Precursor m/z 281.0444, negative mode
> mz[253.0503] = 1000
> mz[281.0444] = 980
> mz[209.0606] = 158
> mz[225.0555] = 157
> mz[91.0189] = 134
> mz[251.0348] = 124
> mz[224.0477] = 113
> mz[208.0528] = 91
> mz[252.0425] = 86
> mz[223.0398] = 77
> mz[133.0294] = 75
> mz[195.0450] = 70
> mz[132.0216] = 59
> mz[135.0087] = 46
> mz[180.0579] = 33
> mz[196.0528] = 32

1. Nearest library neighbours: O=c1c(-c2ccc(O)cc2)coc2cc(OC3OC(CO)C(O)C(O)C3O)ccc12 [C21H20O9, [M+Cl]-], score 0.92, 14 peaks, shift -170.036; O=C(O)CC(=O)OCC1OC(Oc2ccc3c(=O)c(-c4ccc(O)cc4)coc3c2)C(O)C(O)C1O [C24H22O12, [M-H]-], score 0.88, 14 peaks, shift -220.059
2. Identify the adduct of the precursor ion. [M-H]-
3. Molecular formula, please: C16H10O5
4. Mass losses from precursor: CO (carbon monoxide) to 253.0503; CH2O (formaldehyde) to 251.0348
5. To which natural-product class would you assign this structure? Shikimates and Phenylpropanoids; Isoflavonoids
6. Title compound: Pseudobaptigenin
7. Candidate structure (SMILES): O=c1c(-c2ccc3c(c2)OCO3)coc2cc(O)ccc12
8. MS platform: Orbitrap ID-X, MSn scans merged into one pseudo-MS2
9. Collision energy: stepped or merged NCE 20/40/45/60
